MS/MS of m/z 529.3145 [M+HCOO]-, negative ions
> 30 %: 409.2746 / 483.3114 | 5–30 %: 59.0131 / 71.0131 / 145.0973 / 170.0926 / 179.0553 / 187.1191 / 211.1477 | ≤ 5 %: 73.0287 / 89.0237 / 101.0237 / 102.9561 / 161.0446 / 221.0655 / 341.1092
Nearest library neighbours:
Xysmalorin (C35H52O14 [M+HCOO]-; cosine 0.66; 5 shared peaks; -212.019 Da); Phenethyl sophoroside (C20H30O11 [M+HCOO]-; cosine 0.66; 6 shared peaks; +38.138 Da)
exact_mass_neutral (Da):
484.3189
Which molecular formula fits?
C30H44O5
Precursor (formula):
C31H45O7-
Assign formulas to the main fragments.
483.3114 C30H43O5-, 409.2746 C27H37O3-, 211.1477 C16H19-, 71.0131 C3H3O2-, 59.0131 C2H3O2-
Which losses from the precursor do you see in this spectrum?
CH2O2 (formic acid from the adduct) to 483.3114
Identify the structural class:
Lipids and lipid-like molecules > Prenol lipids
How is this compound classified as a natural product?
Terpenoids; Triterpenoids
Can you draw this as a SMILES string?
C=C(C)C1CC=C2C(=CCC3(C)C(C(CCC=C(C)C)C(=O)O)C(O)CC23C)C1(C)CCC(=O)O
Compound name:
Poricoic acid B
What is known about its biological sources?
Wolfiporia extensa
Instrument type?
Orbitrap ID-X
Collision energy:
stepped or merged NCE 20/30/60
